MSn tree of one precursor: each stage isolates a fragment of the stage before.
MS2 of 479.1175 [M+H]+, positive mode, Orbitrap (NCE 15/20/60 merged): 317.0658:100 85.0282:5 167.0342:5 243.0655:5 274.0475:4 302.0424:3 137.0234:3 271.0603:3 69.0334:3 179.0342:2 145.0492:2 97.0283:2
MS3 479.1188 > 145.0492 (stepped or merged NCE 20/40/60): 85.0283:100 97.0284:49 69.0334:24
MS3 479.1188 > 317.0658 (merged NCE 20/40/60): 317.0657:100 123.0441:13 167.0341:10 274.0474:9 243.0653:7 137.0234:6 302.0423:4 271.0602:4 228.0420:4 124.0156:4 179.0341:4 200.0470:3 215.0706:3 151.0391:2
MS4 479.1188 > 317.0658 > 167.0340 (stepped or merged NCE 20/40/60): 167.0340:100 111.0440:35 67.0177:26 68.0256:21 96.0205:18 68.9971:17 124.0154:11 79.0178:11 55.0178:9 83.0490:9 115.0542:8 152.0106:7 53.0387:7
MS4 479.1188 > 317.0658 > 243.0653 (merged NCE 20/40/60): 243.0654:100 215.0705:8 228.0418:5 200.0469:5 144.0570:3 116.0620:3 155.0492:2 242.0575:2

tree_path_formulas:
C22H23O12+ -(C16H14O8)-> C6H9O4+
C22H23O12+ -(C6H10O5)-> C16H13O7+ -(C2H2O3)-> C14H11O4+
{"formula": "C22H22O12", "np_class": "Shikimates and Phenylpropanoids > Flavonoids", "smiles": "COc1cc(O)c2c(=O)c(OC3OC(CO)C(O)C(O)C3O)c(-c3ccc(O)c(O)c3)oc2c1", "name": "Rhamnetin 3-O-"}
